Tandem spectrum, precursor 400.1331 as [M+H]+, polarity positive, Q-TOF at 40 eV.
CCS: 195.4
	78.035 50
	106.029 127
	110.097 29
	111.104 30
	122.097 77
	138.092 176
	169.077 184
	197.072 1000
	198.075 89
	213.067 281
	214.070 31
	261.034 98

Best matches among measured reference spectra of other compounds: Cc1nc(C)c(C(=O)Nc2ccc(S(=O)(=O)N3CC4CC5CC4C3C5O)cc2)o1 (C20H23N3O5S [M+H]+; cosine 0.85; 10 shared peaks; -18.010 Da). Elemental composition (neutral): C20H21N3O4S. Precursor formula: C20H22N3O4S+. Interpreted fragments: 197.072 C12H9N2O+, 169.077 C11H9N2+, 138.092 C8H12NO+, 122.097 C8H12N+, 106.029 C6H4NO+. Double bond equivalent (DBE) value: 12. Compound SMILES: O=C(Nc1ccc(S(=O)(=O)N2CC3CC4CC3C2C4O)cc1)c1ccccn1.
